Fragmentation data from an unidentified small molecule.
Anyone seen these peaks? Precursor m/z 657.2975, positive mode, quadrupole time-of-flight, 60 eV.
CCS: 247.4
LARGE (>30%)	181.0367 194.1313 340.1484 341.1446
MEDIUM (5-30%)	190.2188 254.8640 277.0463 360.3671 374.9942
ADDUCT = [2M+Na]+
NEUTRAL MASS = 317.1540
PRECURSOR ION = C34H40F2N6NaO4+
FORMULA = C17H20FN3O2
RDBE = 9
GROUPS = urea; benzene ring; aryl fluoride
SMILES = Cc1cc(CNC(=O)NC2(c3ccc(F)cc3)CCCC2)on1
